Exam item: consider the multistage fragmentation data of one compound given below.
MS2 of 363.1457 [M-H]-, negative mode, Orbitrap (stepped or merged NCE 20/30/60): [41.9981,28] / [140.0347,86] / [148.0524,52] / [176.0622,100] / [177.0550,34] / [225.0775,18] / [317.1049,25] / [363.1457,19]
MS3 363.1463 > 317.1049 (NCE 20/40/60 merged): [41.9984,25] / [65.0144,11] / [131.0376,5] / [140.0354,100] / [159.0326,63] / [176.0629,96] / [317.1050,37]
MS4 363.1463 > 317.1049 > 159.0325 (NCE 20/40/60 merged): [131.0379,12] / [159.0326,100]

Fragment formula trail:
C20H19N4O3- -(C2H6O)-> C18H13N4O2- -(C9H8N3)-> C9H5NO2-
Question: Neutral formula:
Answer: C20H20N4O3
Question: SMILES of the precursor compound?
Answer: COc1ccc2c(c1)CC(C(=O)NCc1ccnc(-n3ccnc3)c1)CO2
